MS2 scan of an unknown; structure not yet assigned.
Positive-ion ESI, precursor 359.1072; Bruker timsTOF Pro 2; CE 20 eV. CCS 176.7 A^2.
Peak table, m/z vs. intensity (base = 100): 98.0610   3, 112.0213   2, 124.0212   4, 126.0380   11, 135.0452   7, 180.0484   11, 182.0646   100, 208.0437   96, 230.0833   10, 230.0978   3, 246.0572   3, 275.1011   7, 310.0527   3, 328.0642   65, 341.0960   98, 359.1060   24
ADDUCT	[M+H]+
PRECURSOR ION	C18H19N2O4S+
FORMULA	C18H18N2O4S
SMILES	CN1C(=O)CC(C(=O)NCc2cccc(C(=O)O)c2)C1c1cccs1
